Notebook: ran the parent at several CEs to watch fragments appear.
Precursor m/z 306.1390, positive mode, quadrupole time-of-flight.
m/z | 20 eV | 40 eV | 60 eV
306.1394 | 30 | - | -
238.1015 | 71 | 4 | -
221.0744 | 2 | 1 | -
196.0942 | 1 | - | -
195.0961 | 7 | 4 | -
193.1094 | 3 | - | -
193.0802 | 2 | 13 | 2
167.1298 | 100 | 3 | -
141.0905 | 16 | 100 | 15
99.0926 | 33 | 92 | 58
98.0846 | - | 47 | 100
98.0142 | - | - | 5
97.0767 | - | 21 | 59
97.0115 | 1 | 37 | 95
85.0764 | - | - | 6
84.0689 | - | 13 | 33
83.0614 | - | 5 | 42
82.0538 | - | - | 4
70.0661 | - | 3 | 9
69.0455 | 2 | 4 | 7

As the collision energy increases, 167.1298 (C8H15N4+) gives way to 98.0846 (C5H10N2+) as the dominant ion.
adduct	[M+H]+
fragments	238.1015 C11H16N3OS+; 193.0802 C10H13N2S+; 167.1298 C8H15N4+; 141.0905 C6H11N3O+; 99.0926 C5H11N2+; 98.0846 C5H10N2+; 97.0767 C5H9N2+; 97.0115 C5H5S+
formula	C14H19N5OS
smiles	CN1CCN(C(=O)NCc2ccsc2)CC1c1ncc[nH]1
